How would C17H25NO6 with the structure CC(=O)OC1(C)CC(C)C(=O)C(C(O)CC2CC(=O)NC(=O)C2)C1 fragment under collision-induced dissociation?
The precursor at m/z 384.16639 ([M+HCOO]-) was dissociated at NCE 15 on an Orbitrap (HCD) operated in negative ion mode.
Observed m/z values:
44.99783	28
154.05063	100
278.13727	15
